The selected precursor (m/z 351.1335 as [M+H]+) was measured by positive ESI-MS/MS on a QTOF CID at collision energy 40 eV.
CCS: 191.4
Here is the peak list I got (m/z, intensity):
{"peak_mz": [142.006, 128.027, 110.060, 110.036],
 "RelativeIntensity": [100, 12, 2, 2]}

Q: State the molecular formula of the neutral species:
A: C15H19ClN6O2
Q: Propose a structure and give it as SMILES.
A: Cn1cc(Cl)cc1C(=O)N1CCC(n2cnc(C(N)=O)c2N)CC1
